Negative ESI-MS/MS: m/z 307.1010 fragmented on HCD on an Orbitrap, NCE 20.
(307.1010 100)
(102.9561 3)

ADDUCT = [M-H]-
FORMULA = C14H14F2N4O2
